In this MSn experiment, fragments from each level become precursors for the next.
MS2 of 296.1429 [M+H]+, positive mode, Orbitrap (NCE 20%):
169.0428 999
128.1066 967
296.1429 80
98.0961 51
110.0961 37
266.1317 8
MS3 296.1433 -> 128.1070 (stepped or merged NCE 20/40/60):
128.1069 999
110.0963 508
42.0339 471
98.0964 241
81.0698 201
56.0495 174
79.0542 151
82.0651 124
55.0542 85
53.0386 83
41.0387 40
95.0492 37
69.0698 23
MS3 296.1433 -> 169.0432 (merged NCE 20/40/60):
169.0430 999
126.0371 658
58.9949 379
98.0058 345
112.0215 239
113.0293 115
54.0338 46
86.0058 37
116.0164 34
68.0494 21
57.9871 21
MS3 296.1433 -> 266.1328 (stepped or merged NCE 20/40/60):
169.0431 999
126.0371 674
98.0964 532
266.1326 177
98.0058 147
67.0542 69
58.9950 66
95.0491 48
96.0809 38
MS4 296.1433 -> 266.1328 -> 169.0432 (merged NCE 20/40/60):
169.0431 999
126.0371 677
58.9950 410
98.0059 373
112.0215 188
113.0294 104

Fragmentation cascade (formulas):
C14H22N3O2S+ -(C7H8N2OS)-> C7H14NO+
C14H22N3O2S+ -(C7H13NO)-> C7H9N2OS+
C14H22N3O2S+ -(CH2O)-> C13H20N3OS+ -(C6H11N)-> C7H9N2OS+
Q: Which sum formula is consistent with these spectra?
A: C14H21N3O2S
Q: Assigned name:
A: N-[2-(1,3-thiazol-2-yl)propyl]-1-oxa-7-azaspiro[3.5]nonane-7-carboxamide
Q: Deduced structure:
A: C1COC12CCN(C(=O)NCC(C)c1nccs1)CC2
